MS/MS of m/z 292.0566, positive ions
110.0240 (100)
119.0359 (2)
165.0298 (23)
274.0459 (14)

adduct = [M+H]+
neutral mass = 291.0491
candidate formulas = C12H9N3O6 (+0.6 ppm), C8H13F3NO5P (+3.4 ppm), C11H18NO2PS2 (-8.0 ppm), C11H10N5O3P (-9.6 ppm), C8H10F5N3OS (+9.8 ppm); 52 CHNOPSFCl formulas within 10 ppm
formula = C12H9N3O6
fragments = 274.0459 C12H8N3O5+; 165.0298 C7H5N2O3+; 110.0240 C5H4NO2+
groups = carboxylic acid, amide, nitro, benzene ring
smiles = Cc1cc(C(=O)Nc2cc(C(=O)O)cc([N+](=O)[O-])c2)no1
instrument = Bruker timsTOF Pro 2
collision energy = 20/40/60 eV combined
ccs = 169.7
